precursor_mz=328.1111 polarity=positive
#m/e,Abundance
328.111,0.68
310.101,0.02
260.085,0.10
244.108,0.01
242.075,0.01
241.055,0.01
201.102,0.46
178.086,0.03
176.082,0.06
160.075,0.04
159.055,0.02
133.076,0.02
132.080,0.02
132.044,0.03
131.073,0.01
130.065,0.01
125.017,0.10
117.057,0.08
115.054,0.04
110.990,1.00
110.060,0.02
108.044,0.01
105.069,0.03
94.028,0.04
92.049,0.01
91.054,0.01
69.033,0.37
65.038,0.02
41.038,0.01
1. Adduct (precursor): [M+H]+
2. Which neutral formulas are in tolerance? C17H17N3O2S (-1.0 ppm), C10H17N9S2 (-3.1 ppm), C10H20ClFN5O2P (+3.4 ppm), C9H16ClF2N7O2 (+4.9 ppm); 30 CHNOPSFCl formulas within 5 ppm
3. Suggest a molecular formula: C17H17N3O2S
4. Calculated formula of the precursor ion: C17H18N3O2S+
5. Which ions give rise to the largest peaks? 260.085 C13H14N3OS+, 201.102 C12H13N2O+, 176.082 C9H10N3O+, 160.075 C10H10NO+, 125.017 C5H5N2S+, 117.057 C8H7N+, 110.990 C5H3OS+, 69.033 C4H5O+
6. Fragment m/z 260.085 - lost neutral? C4H4O
7. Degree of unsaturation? 11
8. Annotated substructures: amide; benzene ring; thiophene
9. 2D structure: CC(=NNC(=O)c1cccs1)c1cccc(NC(=O)C2CC2)c1
10. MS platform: Orbitrap ID-X
11. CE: merged NCE 20/30/60
